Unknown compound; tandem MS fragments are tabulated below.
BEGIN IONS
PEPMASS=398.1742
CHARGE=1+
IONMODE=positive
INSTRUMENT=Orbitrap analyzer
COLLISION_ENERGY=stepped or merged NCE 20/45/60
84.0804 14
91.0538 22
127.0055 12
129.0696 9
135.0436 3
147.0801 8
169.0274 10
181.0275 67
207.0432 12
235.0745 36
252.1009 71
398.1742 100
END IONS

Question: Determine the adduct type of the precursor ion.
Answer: [M+H]+
Question: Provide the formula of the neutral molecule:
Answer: C21H24ClN5O
Question: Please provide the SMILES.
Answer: C1(NC(=O)CCCc2ccccc2)CCN(c2nnc3ccc(Cl)cn23)CC1
Question: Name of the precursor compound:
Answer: N-(1-{6-CHLORO-[1,2,4]TRIAZOLO[4,3-A]PYRIDIN-3-YL}PIPERIDIN-4-YL)-4-PHENYLBUTANAMIDE
